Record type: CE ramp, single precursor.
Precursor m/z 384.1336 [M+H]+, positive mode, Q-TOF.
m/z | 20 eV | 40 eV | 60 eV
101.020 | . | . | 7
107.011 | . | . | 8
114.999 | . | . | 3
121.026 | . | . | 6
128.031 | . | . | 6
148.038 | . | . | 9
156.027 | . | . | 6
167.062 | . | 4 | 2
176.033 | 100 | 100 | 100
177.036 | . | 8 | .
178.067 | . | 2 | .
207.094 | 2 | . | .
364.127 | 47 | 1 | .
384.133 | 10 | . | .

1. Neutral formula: C18H17F4N3O2
2. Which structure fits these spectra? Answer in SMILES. CN(C(=O)c1cn(C)cc1C(F)(F)F)C1CCN(c2ccccc2F)C1=O
